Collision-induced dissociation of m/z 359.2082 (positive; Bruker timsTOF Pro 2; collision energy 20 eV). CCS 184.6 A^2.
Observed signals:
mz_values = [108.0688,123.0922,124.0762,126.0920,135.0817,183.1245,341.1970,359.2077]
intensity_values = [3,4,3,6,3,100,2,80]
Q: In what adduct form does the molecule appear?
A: [M+H]+
Q: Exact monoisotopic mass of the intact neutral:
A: 358.2005
Q: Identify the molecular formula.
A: C19H26N4O3
Q: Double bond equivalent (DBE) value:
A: 9
Q: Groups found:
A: amide; methoxy; benzene ring; pyrrolidine
Q: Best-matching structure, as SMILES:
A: CCOc1ccc(CCC(=O)N2CC(OC)C(c3cn(C)nn3)C2)cc1
